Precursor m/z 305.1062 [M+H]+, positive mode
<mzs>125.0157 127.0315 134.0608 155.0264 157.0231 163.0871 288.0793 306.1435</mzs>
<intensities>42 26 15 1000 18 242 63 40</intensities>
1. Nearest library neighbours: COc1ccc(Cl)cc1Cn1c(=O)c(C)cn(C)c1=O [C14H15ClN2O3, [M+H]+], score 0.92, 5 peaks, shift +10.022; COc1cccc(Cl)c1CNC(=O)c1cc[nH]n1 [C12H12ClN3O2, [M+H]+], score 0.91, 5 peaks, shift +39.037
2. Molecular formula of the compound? C16H17ClN2O2
3. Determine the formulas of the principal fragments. 288.0793 C16H15ClNO2+, 163.0871 C9H11N2O+, 155.0264 C8H8ClO+, 125.0157 C7H6Cl+
4. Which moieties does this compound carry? amide, methoxy, aniline nitrogen, benzene ring, aryl chloride
5. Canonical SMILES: COc1ccc(Cl)cc1CNc1cc(C)cc(C(N)=O)c1
6. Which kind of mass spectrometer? Bruker timsTOF Pro 2
7. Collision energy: 20 eV
8. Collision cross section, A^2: 168.6
